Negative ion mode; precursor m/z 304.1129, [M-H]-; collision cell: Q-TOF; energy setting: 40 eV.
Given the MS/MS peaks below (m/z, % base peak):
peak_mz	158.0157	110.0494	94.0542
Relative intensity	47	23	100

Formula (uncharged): C15H19N3O2S. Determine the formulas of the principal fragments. 158.0157 C5H6N2O2S-, 94.0542 C5H6N2-. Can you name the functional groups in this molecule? aniline nitrogen, sulfonamide, benzene ring, pyrazole. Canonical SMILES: Cc1ccc2c(c1)CCCN2S(=O)(=O)c1c(C)n[nH]c1C.
